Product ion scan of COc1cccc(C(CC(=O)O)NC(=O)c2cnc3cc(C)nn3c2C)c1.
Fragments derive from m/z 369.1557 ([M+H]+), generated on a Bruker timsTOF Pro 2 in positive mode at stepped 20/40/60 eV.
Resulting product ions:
94.042,50 105.045,30 109.066,200(C7H9O+) 119.061,75 136.077,75(C8H10NO+) 137.061,135(C8H9O2+) 146.072,161(C8H8N3+) 161.061,23(C10H9O2+) 164.083,27 174.067,690(C9H8N3O+) 176.082,24(C9H10N3O+) 179.071,57(C10H11O3+) 191.094,61(C9H11N4O+) 196.098,46(C10H14NO3+) 309.135,21(C17H17N4O2+) 369.156,999(C19H21N4O4+)
Collision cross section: 194.4
